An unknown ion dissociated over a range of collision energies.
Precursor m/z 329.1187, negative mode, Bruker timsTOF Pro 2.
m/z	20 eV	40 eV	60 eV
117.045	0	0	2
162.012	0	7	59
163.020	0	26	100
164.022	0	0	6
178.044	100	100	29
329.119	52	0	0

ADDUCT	[M-H]-
FORMULA	C15H18N6OS
SMILES	CCc1cc2c(NCc3cnc(COC)nc3N)ncnc2s1
